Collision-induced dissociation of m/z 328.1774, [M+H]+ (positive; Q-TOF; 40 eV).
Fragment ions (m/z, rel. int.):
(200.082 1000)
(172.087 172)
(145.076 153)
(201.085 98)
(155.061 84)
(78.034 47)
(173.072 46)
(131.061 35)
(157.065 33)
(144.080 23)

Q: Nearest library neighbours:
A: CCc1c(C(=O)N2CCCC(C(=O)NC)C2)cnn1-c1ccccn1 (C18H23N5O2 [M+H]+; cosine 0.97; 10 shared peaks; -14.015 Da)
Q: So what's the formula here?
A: C17H21N5O2
Q: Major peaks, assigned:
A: 200.082 C11H10N3O+, 173.072 C10H9N2O+, 172.087 C10H10N3+, 155.061 C10H7N2+, 78.034 C5H4N+
Q: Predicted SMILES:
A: CCc1c(C(=O)N2CCCC(C(N)=O)C2)cnn1-c1ccccn1
Q: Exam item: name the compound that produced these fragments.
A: 1-[5-ethyl-1-(pyridin-2-yl)-1H-pyrazole-4-carbonyl]piperidine-3-carboxamide
